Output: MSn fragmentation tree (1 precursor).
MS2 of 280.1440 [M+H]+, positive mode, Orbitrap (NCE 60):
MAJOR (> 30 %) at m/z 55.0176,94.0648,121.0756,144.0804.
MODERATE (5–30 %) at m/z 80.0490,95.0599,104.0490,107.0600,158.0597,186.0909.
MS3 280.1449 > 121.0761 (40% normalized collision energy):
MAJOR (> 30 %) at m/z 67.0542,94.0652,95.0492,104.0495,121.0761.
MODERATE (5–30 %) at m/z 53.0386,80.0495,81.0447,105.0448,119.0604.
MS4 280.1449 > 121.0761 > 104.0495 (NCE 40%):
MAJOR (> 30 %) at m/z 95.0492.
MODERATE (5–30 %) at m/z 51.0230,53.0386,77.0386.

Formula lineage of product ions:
C17H18N3O+ -(C10H9NO)-> C7H9N2+ -(H3N)-> C7H6N+
FORMULA	C17H17N3O
SMILES	Cn1cc(C(=O)C2CCc3nc[nH]c3C2)c2ccccc21
NAME	Ramosetron
